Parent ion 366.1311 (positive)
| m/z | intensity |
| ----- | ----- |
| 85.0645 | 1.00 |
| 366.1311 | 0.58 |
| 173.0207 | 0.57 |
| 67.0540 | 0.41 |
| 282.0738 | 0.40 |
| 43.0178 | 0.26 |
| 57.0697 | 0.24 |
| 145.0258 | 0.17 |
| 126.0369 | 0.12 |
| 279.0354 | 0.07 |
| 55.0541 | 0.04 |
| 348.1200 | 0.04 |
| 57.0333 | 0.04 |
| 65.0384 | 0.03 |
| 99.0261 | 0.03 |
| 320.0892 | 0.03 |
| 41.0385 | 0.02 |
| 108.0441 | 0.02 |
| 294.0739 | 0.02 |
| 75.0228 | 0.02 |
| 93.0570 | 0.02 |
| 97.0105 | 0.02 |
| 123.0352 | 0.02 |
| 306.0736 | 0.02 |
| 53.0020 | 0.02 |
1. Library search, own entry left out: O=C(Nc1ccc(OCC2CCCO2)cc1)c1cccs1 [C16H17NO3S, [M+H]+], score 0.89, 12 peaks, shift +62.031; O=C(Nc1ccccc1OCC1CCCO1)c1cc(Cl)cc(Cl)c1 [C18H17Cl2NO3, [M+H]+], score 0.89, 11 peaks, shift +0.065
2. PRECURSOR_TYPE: [M+H]+
3. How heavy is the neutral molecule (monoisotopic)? 365.1239
4. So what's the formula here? C19H18F3NO3
5. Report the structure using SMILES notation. O=C(Nc1ccc(OCC2CCCO2)cc1)c1cccc(C(F)(F)F)c1
6. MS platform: Orbitrap ID-X, MSn scans merged into one pseudo-MS2
7. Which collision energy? NCE 20/30/40/60 merged
